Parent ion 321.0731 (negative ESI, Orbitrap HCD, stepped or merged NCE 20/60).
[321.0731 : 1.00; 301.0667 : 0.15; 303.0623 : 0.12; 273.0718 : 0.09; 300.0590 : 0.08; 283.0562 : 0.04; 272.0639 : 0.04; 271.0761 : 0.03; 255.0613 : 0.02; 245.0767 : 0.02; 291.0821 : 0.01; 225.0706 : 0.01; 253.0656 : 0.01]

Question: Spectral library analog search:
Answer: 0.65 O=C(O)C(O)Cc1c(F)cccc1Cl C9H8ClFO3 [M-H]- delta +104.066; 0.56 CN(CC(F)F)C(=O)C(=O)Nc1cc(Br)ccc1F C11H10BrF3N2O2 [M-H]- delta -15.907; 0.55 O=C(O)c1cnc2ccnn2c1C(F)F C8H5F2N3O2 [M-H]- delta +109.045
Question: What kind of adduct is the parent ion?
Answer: [M-H]-
Question: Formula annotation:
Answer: C20H12F2O2
Question: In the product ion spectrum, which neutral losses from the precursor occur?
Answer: H2O (water) to 303.0623; FH (hydrogen fluoride) to 301.0667
Question: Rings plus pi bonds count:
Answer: 14
Question: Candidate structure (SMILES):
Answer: Oc1c(F)cc2ccccc2c1-c1c(O)c(F)cc2ccccc12
Question: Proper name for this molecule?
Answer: (S)-3,3'-Difluoro-[1,1'-binaphthalene]-2,2'-diol
